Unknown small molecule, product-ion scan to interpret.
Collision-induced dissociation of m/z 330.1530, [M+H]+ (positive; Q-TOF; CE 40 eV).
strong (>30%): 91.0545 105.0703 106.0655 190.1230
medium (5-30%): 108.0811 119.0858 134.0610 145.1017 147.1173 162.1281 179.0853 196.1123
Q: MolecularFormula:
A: C19H23NO2S
Q: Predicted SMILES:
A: CCC(C)C(=O)Nc1cccc(CS(=O)Cc2ccccc2)c1
Q: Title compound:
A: 2-methyl-N-[3-(phenylmethanesulfinylmethyl)phenyl]butanamide
